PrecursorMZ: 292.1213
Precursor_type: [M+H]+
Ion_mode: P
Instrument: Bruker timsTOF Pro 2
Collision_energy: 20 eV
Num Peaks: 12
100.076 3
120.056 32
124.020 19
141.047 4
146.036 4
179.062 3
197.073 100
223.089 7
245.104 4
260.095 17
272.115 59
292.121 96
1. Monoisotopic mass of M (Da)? 291.1132
2. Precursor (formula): C13H15FN5O2+
3. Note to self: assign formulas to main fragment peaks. 272.115 C13H14N5O2+; 260.095 C12H11FN5O+; 223.089 C11H12FN2O2+; 197.073 C9H10FN2O2+; 179.062 C9H8FN2O+; 141.047 C6H6FN2O+; 124.020 C6H3FNO+
4. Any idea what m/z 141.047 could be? C6H6FN2O+
5. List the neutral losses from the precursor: FH (hydrogen fluoride) to 272.115, CH4O (methanol) to 260.095
6. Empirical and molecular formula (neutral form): C13H14FN5O2
7. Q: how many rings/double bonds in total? 9
8. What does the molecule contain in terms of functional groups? amide, methoxy, pyridine, pyrrolidine, aryl fluoride
9. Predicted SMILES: [nH]1ncnc1C1CC(OC)CN1C(=O)c1ccncc1F
